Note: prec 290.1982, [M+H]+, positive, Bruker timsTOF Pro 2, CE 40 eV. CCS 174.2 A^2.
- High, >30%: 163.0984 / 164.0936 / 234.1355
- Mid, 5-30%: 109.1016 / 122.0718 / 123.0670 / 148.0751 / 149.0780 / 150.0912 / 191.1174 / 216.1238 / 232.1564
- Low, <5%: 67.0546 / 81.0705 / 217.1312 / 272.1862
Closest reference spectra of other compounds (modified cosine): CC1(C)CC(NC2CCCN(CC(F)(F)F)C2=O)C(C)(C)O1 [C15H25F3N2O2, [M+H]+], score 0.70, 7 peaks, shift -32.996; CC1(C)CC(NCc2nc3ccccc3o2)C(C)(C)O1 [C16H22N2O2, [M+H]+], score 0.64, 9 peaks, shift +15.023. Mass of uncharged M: 289.1903. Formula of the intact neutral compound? C15H23N5O. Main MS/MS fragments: 234.1355 C11H16N5O+, 232.1564 C12H18N5+, 164.0936 C7H10N5+. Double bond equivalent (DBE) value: 7. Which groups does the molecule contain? pyrimidine. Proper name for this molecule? 5-ethyl-N-(2,2,5,5-tetramethyloxolan-3-yl)-[1,2,4]triazolo[1,5-a]pyrimidin-7-amine. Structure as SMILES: CCc1cc(NC2CC(C)(C)OC2(C)C)n2ncnc2n1.
